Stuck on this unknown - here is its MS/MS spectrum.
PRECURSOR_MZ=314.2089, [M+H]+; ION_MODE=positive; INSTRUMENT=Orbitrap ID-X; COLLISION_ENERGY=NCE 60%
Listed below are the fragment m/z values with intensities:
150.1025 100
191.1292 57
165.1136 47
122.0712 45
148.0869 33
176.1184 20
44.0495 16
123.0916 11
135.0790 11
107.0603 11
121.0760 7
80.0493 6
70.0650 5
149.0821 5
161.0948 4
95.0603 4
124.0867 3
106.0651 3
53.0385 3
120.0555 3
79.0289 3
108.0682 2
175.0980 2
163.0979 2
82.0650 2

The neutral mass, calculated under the [M+H]+ assumption, is 314.2089 - 1.0073 = 313.2016 Da.
Searched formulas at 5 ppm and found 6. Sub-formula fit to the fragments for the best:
C18H26F3N -0.4 ppm, 8%
C16H23N7 +0.4 ppm, 100%
C13H24FN7O -3.2 ppm, 99%
C15H27N3O4 +4.7 ppm, 57%
Fragment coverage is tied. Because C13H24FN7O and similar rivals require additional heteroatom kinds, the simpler C16H23N7 is chosen (+0.4 ppm; RDBE 9).
My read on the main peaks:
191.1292 C10H15N4+, loss of C6H9N3
176.1184 C10H14N3+, loss of C6H10N4
165.1136 C8H13N4+, loss of C8H11N3
150.1025 C8H12N3+, loss of C8H12N4
148.0869 C8H10N3+, loss of C8H14N4
135.0790 C7H9N3+, loss of C9H15N4
122.0712 C6H8N3+, loss of C10H16N4
107.0603 C6H7N2+, loss of C10H17N5
44.0495 C2H6N+, loss of C14H18N6
The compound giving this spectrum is 6-[4-(6-Ethylpyrimidin-4-yl)piperazin-1-yl]-N,N-dimethylpyridazin-3-amine, C16H23N7, SMILES CCc1cc(N2CCN(c3ccc(N(C)C)nn3)CC2)ncn1.
